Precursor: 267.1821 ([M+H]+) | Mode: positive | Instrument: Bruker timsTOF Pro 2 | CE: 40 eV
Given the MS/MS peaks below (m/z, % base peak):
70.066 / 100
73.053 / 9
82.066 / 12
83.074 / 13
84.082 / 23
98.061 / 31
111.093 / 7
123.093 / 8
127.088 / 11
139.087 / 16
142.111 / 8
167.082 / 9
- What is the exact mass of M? 266.1743
- Elemental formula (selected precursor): C13H23N4O2+
- Base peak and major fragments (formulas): 139.087 C7H11N2O+; 98.061 C5H8NO+; 84.082 C5H10N+; 83.074 C5H9N+; 70.066 C4H8N+
- What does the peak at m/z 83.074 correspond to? C5H9N+
- Which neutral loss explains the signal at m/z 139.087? C6H12N2O
- Do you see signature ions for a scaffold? 70.066 = pyrrolinium (proline/pyrrolidine immonium)
- From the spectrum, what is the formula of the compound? C13H22N4O2
- Degrees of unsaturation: 5
- Which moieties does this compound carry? amide; primary amine; pyrrolidine; pyrazole
- 2D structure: Cc1nn(C)c(C)c1OCC(=O)N1CCCC1CN
